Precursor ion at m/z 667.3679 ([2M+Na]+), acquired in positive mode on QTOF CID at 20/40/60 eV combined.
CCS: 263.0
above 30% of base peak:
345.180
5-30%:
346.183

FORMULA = C17H26N2O4
FRAGMENTS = 345.180 C17H26N2NaO4+
